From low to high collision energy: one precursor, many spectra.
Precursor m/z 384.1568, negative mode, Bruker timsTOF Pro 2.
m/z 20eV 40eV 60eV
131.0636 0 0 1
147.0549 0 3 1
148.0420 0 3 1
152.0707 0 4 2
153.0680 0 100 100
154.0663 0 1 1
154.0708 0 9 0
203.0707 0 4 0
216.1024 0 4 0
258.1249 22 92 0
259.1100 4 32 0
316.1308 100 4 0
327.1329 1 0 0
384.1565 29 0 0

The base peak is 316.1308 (C16H18N3O4-) when the collision energy is low and 153.0680 (C7H9N2O2-) when it is high.
Question: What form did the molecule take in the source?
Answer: [M-H]-
Question: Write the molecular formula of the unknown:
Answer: C20H23N3O5
Question: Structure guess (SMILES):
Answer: NC(=O)COc1cccc(CNC(=O)C2CCCCN2C(=O)c2ccco2)c1
